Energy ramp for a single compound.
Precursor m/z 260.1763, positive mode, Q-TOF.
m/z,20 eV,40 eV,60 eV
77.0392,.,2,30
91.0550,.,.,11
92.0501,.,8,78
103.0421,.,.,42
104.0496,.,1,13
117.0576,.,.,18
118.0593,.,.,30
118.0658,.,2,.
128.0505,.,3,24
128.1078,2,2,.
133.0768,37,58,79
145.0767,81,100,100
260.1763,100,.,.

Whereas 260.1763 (C15H22N3O+) is the most intense fragment under gentle conditions, 145.0767 (C9H9N2+) prevails under harsh ones.
adduct	[M+H]+
fragments	145.0767 C9H9N2+; 133.0768 C8H9N2+; 128.0505 C9H6N+; 77.0392 C6H5+
formula	C15H21N3O
smiles	Cn1c(CNCC2CCCOC2)nc2ccccc21
name	[(1-methyl-1H-1,3-benzodiazol-2-yl)methyl][(oxan-3-yl)methyl]amine
